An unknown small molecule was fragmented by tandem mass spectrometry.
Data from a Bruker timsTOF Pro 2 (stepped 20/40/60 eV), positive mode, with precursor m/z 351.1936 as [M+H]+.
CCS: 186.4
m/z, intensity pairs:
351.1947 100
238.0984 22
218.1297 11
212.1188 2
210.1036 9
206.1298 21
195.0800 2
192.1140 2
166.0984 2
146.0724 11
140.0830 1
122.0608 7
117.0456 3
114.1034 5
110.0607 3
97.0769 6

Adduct [M+H]+ -> M = 351.1936 - 1.0073 = 350.1863 Da
Considering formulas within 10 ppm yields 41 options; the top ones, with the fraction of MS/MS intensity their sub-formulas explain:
C16H23FN6O2 -0.9 ppm, 99%
C19H22N6O +2.3 ppm, 100%
C17H27N4O2P -2.4 ppm, 99%
Best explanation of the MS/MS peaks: C19H22N6O (+2.3 ppm, RDBE 12).
Fragment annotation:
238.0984 C14H12N3O+, loss of C5H11N3
218.1297 C12H16N3O+, loss of C7H7N3
206.1298 C11H16N3O+, loss of C8H7N3
146.0724 C8H8N3+, loss of C11H15N3O
117.0456 C7H5N2+, loss of C12H18N4O
Bond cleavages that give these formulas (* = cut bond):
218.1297 *CCC(C*)c1cc(O)nc(N2CCCC2)n1
117.0456 *c1ccc(C#N)c(C)n1
The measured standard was 6-{3-[6-hydroxy-2-(pyrrolidin-1-yl)pyrimidin-4-yl]pyrrolidin-1-yl}-2-methylpyridine-3-carbonitrile (C19H22N6O), SMILES Cc1nc(N2CCC(c3cc(O)nc(N4CCCC4)n3)C2)ccc1C#N.
